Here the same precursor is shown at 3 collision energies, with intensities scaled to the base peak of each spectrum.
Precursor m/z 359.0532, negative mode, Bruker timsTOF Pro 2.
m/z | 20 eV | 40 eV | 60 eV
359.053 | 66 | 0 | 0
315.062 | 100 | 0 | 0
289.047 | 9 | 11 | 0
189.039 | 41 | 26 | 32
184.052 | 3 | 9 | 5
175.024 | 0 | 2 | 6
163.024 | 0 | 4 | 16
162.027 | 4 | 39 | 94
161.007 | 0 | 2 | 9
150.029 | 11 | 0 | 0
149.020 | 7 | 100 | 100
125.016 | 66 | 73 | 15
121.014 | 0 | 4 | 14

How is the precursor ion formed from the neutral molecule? [M-H]-. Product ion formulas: 315.062 C13H11ClF3N4-; 289.047 C11H9ClF3N4-; 189.039 C6H4F3N4-; 163.024 C4H2F3N4-; 162.027 C5H3F3N3-; 150.029 C4H3F3N3-. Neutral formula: C14H12ClF3N4O2. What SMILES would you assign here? O=C(O)c1cccc(Cl)c1CN1CCn2c(nnc2C(F)(F)F)C1.
